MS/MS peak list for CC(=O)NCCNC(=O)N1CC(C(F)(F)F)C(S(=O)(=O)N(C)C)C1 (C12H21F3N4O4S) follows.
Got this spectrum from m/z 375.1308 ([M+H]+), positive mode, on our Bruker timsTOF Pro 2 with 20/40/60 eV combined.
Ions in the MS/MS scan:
(87.056 34.3%);(98.040 3.7%);(129.067 6.4%);(138.053 22.0%);(139.087 3.6%);(202.015 27.3%);(247.073 100.0%);(375.132 4.3%)
Ion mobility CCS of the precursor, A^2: 177.1
